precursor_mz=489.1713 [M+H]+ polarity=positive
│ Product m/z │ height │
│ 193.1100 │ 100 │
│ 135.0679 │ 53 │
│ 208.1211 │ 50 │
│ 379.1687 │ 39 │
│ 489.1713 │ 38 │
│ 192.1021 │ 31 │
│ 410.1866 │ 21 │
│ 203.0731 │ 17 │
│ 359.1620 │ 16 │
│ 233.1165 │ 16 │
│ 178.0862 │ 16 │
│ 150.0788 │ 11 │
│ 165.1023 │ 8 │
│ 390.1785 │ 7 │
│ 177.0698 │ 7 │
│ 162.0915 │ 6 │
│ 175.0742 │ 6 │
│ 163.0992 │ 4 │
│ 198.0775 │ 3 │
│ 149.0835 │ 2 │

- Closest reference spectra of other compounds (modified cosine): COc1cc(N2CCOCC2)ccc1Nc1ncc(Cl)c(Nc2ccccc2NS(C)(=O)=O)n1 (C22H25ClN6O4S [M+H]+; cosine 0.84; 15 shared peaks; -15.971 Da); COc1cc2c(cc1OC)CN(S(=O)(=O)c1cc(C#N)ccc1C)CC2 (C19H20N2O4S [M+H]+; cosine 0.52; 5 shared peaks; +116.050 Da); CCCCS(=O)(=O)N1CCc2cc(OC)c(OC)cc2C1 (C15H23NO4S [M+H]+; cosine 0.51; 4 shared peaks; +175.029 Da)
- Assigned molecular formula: C22H25FN6O4S
- Fragment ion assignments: 410.1866 C21H23FN6O2+; 379.1687 C20H20FN6O+; 359.1620 C20H19N6O+; 203.0731 C10H8FN4+; 192.1021 C11H14NO2+; 178.0862 C10H12NO2+; 165.1023 C9H13N2O+; 162.0915 C10H12NO+
- What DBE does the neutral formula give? 13
- Resolved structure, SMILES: COc1cc(N2CCOCC2)ccc1Nc1ncc(F)c(Nc2ccccc2NS(C)(=O)=O)n1
- MS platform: Orbitrap ID-X
- Which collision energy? stepped or merged NCE 20/45/60
